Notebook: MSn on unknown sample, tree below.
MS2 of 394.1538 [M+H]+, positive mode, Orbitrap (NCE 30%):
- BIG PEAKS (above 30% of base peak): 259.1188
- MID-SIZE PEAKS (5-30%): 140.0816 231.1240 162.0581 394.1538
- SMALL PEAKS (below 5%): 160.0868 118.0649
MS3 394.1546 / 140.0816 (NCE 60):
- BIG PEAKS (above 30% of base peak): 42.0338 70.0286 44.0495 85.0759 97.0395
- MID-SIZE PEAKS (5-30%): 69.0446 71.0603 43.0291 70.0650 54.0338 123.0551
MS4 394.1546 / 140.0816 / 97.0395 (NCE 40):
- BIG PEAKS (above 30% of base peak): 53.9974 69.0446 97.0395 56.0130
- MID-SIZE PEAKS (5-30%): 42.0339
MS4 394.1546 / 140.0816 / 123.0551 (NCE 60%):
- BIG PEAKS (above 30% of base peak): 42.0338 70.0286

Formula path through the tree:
C17H24N5O4S+, minus C11H14N2O3S gives C6H10N3O+, minus C2H5N gives C4H5N2O+
C17H24N5O4S+, minus C11H14N2O3S gives C6H10N3O+, minus H3N gives C6H7N2O+
1. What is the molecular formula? C17H23N5O4S
2. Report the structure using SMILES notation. CC1N=C(C(=O)NCCN2CCS(=O)(=O)CC2)NN(c2ccccc2)C1=O
